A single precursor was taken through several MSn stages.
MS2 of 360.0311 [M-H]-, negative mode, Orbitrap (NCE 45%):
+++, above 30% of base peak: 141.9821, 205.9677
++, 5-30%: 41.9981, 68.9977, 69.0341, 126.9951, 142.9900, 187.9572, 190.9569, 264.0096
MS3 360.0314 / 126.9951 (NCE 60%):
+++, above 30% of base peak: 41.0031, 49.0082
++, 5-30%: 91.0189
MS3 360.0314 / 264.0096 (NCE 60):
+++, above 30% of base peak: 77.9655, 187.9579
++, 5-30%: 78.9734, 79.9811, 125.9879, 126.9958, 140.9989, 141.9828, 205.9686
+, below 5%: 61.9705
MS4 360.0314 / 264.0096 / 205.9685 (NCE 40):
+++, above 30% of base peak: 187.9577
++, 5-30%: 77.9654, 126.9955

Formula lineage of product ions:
C14H15ClNO6S-, minus C8H11NO5S gives C6H4ClO-
C14H15ClNO6S-, minus C5H4O2 gives C9H11ClNO4S-, minus C3H6O gives C6H5ClNO3S-
1. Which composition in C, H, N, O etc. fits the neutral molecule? C14H16ClNO6S
2. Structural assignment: COCCOc1ccc(Cl)cc1S(=O)(=O)NC(=O)C1=COCC1
